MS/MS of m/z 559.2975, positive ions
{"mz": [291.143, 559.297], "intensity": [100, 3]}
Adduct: [2M+Na]+
Neutral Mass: 268.1535
Formula: C12H20N4O3
Precursor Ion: C24H40N8NaO6+
Instrument: Bruker timsTOF Pro 2
Collision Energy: 20 eV
Ccs: 230.2
